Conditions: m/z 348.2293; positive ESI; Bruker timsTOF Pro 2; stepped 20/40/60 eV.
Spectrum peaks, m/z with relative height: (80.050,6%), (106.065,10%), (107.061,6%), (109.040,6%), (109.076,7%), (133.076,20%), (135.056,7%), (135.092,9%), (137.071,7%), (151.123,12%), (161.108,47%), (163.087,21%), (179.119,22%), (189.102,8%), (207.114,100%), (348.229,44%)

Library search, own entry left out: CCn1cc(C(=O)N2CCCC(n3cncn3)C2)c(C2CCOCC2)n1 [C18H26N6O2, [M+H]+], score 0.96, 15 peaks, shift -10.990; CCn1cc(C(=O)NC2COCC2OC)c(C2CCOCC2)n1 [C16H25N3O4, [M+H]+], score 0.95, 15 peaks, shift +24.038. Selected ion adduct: [M+H]+. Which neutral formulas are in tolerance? C16H30FN3O4 (0.0 ppm), C19H29N3O3 (+3.3 ppm), C19H29F4N (-4.6 ppm), C24H29NO (-8.3 ppm), C16H31ClFN5 (-9.2 ppm); 19 CHNOPSFCl formulas within 10 ppm. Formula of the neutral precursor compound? C19H29N3O3. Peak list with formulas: 207.114 C11H15N2O2+, 179.119 C10H15N2O+, 161.108 C10H13N2+. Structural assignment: CCn1cc(C(=O)NC2C3CCCC3C2OC)c(C2CCOCC2)n1. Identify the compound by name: 1-ethyl-N-{7-methoxybicyclo[3.2.0]heptan-6-yl}-3-(oxan-4-yl)-1H-pyrazole-4-carboxamide.
